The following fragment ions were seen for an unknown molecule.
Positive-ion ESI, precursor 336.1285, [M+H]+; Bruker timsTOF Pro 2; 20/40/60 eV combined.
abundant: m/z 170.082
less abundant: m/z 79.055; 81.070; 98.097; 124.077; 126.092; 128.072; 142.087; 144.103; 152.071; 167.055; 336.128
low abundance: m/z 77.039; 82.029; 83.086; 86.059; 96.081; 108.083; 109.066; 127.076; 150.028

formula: C12H16F3N5O3
smiles: CC1CN(C(=O)NCc2nc(C(F)(F)F)n[nH]2)CCC1C(=O)O
